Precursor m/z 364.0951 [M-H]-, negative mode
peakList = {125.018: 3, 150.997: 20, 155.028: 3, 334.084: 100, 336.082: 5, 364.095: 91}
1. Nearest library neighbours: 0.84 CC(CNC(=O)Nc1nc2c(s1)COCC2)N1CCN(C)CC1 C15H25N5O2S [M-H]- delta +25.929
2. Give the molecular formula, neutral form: C14H18F3N3O3S
3. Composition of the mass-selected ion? C14H17F3N3O3S-
4. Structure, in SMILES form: CC1(C)CN(C(=O)Nc2nc3c(s2)COCC3)CC(C(F)(F)F)O1
5. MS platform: Bruker timsTOF Pro 2
6. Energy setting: 20 eV
7. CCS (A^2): 185.0
